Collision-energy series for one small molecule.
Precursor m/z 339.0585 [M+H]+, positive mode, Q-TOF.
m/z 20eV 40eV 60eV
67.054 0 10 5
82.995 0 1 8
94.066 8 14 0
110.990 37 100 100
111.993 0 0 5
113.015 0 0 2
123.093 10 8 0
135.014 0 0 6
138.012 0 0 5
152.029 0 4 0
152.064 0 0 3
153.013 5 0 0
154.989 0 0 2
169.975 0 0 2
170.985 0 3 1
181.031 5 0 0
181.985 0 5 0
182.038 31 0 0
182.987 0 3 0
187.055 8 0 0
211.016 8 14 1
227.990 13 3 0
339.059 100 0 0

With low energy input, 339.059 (C13H15N4O3S2+) is the prominent product ion; with high energy input, 110.990 (C5H3OS+) is.
Question: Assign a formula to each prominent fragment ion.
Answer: 227.990 C7H6N3O2S2+; 211.016 C8H7N2O3S+; 182.038 C7H8N3OS+; 110.990 C5H3OS+; 94.066 C6H8N+
Question: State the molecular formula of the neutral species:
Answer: C13H14N4O3S2
Question: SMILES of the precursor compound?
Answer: N#CC1CCC(S(=O)(=O)NCc2noc(-c3cccs3)n2)C1
